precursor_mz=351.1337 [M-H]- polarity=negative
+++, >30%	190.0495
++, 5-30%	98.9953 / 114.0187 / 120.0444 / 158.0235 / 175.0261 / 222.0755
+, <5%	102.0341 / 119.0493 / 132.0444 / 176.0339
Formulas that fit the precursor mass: C9H21F4N6O2P (+2.8 ppm), C20H20N2O4 (-3.8 ppm), C17H30Cl2OS (+4.4 ppm); 39 CHNOPSFCl formulas within 5 ppm
What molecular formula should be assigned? C20H20N2O4
Best-matching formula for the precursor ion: C20H19N2O4-
Report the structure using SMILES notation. COC(=O)C(Cc1c[nH]c2ccccc12)NC(=O)c1ccccc1OC
Instrument: Orbitrap ID-X
Collision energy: NCE 30%
